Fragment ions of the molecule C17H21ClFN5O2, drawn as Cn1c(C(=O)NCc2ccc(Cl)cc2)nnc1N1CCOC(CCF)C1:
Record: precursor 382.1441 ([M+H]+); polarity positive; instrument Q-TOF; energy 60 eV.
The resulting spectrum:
{m_z=69.0445 i=7, m_z=83.0598 i=12, m_z=89.0384 i=11, m_z=99.0664 i=6, m_z=111.0669 i=22, m_z=123.0665 i=7, m_z=125.0156 i=100, m_z=125.0827 i=73, m_z=134.0718 i=7, m_z=137.0825 i=29, m_z=151.0981 i=13, m_z=171.1046 i=14, m_z=195.1247 i=6, m_z=215.1304 i=9, m_z=304.0973 i=6}
CCS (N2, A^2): 197.0
